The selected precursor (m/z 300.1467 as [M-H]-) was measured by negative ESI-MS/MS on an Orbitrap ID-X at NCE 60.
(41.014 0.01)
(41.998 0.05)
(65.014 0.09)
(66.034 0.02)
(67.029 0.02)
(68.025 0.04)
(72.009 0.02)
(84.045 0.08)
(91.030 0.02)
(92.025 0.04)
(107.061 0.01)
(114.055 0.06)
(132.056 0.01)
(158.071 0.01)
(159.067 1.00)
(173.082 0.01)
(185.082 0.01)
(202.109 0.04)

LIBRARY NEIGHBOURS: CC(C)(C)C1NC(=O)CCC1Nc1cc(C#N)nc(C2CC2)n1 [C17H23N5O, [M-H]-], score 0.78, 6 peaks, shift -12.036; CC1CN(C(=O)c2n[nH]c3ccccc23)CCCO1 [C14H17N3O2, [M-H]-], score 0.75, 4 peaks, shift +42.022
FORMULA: C15H19N5O2
PRECURSOR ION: C15H18N5O2-
SMILES: C1COC(C(=O)NCCNc2cc(-n3cccc3)ncn2)C1
